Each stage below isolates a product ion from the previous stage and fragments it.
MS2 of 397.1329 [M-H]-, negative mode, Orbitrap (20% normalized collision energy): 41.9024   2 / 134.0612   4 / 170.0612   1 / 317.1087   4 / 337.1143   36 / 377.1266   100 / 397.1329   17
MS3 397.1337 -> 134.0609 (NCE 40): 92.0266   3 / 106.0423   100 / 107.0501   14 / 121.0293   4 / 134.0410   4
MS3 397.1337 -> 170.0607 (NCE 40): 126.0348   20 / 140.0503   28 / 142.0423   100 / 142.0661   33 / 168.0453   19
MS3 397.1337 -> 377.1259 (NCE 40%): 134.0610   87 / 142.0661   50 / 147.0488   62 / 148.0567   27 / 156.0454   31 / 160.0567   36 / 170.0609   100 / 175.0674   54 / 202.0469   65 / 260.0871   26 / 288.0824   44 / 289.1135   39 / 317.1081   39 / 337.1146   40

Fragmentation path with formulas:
C20H18F5N2O- -(C12H10F5N)-> C8H8NO-
C20H18F5N2O- -(FH)-> C20H17F4N2O-
Determine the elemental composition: C20H19F5N2O
Give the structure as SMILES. [nH]1cc(CCNCc2cccc(OCC(F)(F)C(F)F)c2)c2ccc(F)cc12
Exam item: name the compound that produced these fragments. Idalopirdine
